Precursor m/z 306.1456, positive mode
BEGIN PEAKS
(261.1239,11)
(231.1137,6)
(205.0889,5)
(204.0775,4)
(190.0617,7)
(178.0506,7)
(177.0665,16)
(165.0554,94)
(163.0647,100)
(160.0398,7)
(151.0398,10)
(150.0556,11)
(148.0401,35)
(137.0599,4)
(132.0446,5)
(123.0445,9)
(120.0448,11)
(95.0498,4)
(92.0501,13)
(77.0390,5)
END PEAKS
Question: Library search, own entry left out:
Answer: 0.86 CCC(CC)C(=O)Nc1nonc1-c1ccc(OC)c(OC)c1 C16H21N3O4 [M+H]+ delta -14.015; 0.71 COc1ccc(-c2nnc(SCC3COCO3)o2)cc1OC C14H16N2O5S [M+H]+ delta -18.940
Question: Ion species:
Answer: [M+H]+
Question: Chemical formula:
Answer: C15H19N3O4
Question: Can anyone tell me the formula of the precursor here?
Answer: C15H20N3O4+
Question: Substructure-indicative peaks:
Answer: 77.0390 = phenyl
Question: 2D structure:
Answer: O=C(CCCC)Nc1nonc1-c1ccc(OC)c(OC)c1
Question: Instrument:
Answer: Bruker timsTOF Pro 2
Question: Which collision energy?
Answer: 40 eV
Question: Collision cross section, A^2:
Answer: 173.8
